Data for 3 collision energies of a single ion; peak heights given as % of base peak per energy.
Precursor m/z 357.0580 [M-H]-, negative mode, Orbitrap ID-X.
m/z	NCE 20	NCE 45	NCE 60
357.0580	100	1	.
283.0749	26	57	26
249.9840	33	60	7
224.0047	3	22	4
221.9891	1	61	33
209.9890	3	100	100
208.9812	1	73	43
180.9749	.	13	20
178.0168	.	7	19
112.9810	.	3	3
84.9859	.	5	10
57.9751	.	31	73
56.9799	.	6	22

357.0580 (C17H14ClN4OS-) rules the low-energy spectrum, and 209.9890 (C8H5ClN3S-) rules the high-energy one.
{"formula": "C17H15ClN4OS", "smiles": "Cc1ccccc1NC(=O)CSc1n[nH]c(-c2ccc(Cl)cc2)n1"}
